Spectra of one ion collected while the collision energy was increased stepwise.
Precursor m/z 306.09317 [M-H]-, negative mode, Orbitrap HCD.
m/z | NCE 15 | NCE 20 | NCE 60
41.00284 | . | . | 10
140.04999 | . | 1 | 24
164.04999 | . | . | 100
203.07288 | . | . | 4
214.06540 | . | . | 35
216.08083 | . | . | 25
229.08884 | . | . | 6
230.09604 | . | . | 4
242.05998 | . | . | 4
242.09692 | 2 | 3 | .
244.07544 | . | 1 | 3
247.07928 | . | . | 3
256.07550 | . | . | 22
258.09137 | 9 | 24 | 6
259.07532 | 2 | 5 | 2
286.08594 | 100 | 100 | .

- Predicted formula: C19H14FNO2
- What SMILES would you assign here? N#CCc1ccccc1C#Cc1ccc(CCC(=O)O)c(F)c1
